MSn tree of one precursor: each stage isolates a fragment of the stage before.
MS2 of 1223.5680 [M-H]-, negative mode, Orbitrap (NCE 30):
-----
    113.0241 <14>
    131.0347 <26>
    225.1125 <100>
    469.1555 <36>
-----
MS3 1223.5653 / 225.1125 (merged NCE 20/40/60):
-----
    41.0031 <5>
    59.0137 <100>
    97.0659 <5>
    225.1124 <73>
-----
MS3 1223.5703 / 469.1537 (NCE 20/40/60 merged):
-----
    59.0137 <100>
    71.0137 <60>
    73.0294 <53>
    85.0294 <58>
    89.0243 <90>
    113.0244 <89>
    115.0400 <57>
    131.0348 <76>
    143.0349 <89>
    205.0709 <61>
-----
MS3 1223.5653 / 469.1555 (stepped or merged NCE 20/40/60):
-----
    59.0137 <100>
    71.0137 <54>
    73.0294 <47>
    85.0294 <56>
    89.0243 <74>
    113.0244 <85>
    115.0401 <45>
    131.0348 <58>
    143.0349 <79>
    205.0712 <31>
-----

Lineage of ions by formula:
C57H91O28-, minus C39H62O14 gives C18H29O14-
C57H91O28-, minus C39H62O14 gives C18H29O14-
{"formula": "C57H92O28", "name": "Butyroside B", "smiles": "CC1OC(OC2C(OC(=O)C34CCC(C)(C)CC3C3=CCC5C6(C)CC(O)C(OC7OC(CO)C(O)C(O)C7O)C(C)(CO)C6C(O)CC5(C)C3(C)CC4O)OCC(O)C2O)C(O)C(O)C1OC1OCC(O)C(OC2OCC(O)(CO)C2O)C1O", "reported_from": "Diploknema butyracea"}
